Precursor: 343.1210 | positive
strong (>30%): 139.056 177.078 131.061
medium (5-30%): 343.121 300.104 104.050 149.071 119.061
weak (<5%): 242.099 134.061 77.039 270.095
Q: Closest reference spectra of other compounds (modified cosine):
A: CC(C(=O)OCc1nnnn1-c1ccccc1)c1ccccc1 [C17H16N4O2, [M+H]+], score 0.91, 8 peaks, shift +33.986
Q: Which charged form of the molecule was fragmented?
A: [M+H]+
Q: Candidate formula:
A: C17H15FN4O3
Q: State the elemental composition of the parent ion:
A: C17H16FN4O3+
Q: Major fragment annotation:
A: 139.056 C8H8FO+
Q: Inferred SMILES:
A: C(=O)(Cc1ccc(OC)c(F)c1)OCc1nnnn1-c1ccccc1
Q: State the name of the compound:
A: (1-phenyl-1H-1,2,3,4-tetrazol-5-yl)methyl 2-(3-fluoro-4-methoxyphenyl)acetate
Q: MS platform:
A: Bruker timsTOF Pro 2
Q: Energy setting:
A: 20 eV
Q: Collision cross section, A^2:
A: 174.1
